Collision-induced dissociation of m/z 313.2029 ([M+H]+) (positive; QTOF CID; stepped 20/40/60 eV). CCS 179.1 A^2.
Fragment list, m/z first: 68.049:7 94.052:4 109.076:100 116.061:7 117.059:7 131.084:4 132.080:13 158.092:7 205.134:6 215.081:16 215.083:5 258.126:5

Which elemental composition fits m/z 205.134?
C12H17N2O+
What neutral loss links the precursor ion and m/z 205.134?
C6H8N2
Which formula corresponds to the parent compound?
C18H24N4O
Structural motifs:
urea, benzene ring, pyrazole
Inferred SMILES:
N(C)(C(=O)NCc1ccc2c(c1)CCC2)C(C)c1cnn(C)c1
